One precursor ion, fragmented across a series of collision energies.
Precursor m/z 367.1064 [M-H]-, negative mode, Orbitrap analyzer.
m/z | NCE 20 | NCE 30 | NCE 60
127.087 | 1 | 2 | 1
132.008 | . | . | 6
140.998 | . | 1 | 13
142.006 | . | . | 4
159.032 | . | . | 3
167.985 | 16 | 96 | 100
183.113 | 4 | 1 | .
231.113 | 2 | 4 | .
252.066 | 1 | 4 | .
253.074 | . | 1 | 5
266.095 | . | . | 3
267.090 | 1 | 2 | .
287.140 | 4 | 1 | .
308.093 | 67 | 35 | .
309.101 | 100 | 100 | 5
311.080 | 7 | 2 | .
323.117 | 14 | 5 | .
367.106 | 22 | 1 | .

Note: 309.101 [C15H18ClN2O3-] is the top peak at low CE, replaced by 167.985 [C7H3ClNO2-] once the energy is high.
State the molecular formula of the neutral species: C17H21ClN2O5
Any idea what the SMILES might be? CCC(=O)N1CCCCC1C(=O)Nc1ccc(OCC(=O)O)c(Cl)c1
